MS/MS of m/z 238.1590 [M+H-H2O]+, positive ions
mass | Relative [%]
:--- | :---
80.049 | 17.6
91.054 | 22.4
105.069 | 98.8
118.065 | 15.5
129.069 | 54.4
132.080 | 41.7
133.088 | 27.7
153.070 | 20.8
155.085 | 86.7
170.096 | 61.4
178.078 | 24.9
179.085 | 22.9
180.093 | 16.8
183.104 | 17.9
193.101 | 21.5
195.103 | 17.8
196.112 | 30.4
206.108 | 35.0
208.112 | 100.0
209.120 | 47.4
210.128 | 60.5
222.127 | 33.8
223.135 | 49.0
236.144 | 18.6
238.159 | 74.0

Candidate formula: C17H21NO. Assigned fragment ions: 210.128 C15H16N+; 208.112 C15H14N+; 170.096 C12H12N+; 155.085 C12H11+; 105.069 C8H9+. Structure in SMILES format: Cc1cccc(C#CC2(O)CCCC3NCCC32)c1. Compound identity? UNII-3I7Q54OZV9. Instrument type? Orbitrap ID-X. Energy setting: NCE 45%.
